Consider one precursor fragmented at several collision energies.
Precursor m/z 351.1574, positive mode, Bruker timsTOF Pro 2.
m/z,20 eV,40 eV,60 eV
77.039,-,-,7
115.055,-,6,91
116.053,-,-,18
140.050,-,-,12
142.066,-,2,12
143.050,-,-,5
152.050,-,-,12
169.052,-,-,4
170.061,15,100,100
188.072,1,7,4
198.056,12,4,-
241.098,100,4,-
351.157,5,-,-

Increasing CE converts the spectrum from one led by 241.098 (C14H13N2O2+) to one led by 170.061 (C11H8NO+).
What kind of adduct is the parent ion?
[M+H]+
Write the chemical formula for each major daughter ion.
241.098 C14H13N2O2+, 198.056 C12H8NO2+, 170.061 C11H8NO+, 152.050 C11H6N+, 142.066 C10H8N+, 140.050 C10H6N+
Molecular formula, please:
C18H18N6O2
SMILES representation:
CC(NC(=O)c1cc(Oc2ccccc2)ccn1)c1nnnn1C1CC1
